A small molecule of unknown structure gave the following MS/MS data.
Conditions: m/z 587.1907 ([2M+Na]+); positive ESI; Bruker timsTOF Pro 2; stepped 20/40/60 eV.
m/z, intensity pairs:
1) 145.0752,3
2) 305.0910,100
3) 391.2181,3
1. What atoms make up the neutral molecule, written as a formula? C16H14N2O3
2. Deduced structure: Cc1cccn2cc(COC(=O)c3ccc(O)cc3)nc12
3. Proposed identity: {8-methylimidazo[1,2-a]pyridin-2-yl}methyl 4-hydroxybenzoate
